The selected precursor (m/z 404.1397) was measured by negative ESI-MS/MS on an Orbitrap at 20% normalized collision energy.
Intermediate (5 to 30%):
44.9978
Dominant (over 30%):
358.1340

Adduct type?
[M+HCOO]-
Formula:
C17H21N5O2S
Annotated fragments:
358.1340 C17H20N5O2S-
Which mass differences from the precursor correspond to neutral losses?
CH2O2 (formic acid from the adduct) to 358.1340
How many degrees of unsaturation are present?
10
Structure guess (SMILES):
Cc1cc2c(NC(C)c3cccc(S(=O)(=O)N(C)C)c3)nccn2n1
What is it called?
N,N-dimethyl-3-[1-({2-methylpyrazolo[1,5-a]pyrazin-4-yl}amino)ethyl]benzene-1-sulfonamide
